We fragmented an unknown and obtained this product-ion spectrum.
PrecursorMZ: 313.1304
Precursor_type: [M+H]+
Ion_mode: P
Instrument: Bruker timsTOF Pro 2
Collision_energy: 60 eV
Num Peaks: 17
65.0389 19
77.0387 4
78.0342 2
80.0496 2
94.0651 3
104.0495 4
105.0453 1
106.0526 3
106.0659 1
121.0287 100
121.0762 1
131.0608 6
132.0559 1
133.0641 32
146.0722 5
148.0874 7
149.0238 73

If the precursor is [M+H]+, then M = 313.1304 - 1.0073 = 312.1231 Da.
With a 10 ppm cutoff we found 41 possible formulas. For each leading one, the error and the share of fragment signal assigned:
C9H16N10OS +0.6 ppm, 100%
C13H17FN4O4 -0.8 ppm, 100%
C14H21N2O4P -2.5 ppm, 100%
C16H16N4O3 +2.8 ppm, 100%
Equal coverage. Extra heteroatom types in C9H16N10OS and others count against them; C16H16N4O3 stands (+2.8 ppm, RDBE 11).
Key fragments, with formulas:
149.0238 C8H5O3+, loss of C8H12N4
148.0874 C8H10N3+, loss of C8H7NO3
146.0722 C8H8N3+, loss of C8H9NO3
131.0608 C8H7N2+, loss of C8H10N2O3
121.0287 C7H5O2+, loss of C9H12N4O
104.0495 C7H6N+, loss of C9H11N3O3
77.0387 C6H5+, loss of C10H12N4O3; phenyl
65.0389 C5H5+, loss of C11H12N4O3
We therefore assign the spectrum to Nc1ccc(C2CCCN2C(=O)c2ccc3c(c2)OCO3)nn1, a compound of formula C16H16N4O3.
